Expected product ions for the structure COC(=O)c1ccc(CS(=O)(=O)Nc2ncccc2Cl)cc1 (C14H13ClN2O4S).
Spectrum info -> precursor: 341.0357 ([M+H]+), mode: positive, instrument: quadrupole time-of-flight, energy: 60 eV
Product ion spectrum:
77.039 15% C6H5+
78.047 8% C6H6+
90.047 13% C7H6+
91.054 17% C7H7+
106.041 4%
118.042 9%
121.065 100% C8H9O+
149.060 7% C9H9O2+
